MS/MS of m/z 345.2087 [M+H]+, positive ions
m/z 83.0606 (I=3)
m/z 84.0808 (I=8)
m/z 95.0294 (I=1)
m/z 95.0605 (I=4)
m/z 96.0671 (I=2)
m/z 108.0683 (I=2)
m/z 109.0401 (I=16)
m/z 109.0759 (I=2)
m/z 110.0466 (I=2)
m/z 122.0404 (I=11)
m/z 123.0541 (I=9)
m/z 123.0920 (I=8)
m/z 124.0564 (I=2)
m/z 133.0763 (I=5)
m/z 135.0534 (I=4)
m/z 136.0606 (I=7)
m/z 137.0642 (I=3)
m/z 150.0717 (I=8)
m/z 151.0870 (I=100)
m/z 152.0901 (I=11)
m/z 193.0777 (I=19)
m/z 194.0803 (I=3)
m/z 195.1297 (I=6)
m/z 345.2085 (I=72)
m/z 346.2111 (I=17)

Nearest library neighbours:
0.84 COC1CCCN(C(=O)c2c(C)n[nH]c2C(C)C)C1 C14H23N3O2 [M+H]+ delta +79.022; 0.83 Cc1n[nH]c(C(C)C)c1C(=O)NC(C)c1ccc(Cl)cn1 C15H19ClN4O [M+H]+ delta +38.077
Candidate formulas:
C19H25FN4O (+0.5 ppm), C12H22F2N10 (+5.0 ppm), C16H31F3O2S (+5.0 ppm), C9H29ClN10S (+8.2 ppm); 32 CHNOPSFCl formulas within 10 ppm
Which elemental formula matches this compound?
C19H25FN4O
Q: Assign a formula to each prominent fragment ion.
193.0777 C10H10FN2O+, 151.0870 C8H11N2O+, 109.0401 C5H5N2O+
Notable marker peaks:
84.0808 = tetrahydropyridinium (piperidine type)
Present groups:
amide, aniline nitrogen, benzene ring, piperidine, pyrazole, aryl fluoride
Identify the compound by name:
N-(2-fluorophenyl)-1-[3-methyl-5-(propan-2-yl)-1H-pyrazole-4-carbonyl]piperidin-4-amine
Canonical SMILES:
N(c1ccccc1F)C1CCN(C(=O)c2c(C)n[nH]c2C(C)C)CC1
MS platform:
Bruker timsTOF Pro 2
CE:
20/40/60 eV combined
CCS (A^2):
192.6
